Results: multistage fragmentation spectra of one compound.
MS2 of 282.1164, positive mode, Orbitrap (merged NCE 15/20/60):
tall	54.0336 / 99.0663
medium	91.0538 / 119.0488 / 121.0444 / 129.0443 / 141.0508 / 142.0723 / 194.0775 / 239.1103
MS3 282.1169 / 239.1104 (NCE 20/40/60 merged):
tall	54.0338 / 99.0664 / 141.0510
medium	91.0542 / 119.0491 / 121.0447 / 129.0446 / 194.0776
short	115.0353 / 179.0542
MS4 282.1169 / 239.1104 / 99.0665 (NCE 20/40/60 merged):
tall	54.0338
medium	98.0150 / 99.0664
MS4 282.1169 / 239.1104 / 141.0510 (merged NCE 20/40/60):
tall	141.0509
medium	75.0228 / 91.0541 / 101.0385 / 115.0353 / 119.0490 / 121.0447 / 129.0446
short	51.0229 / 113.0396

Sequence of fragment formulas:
C12H14F2N5O+, minus CHNO gives C11H13F2N4+, minus C8H6F2 gives C3H7N4+
C12H14F2N5O+, minus CHNO gives C11H13F2N4+, minus C3H6N4 gives C8H7F2+
Adduct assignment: [M+H]+. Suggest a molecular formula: C12H13F2N5O. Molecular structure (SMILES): N(Cc1cn(C(C)c2ccc(F)c(F)c2)nn1)C(N)=O.
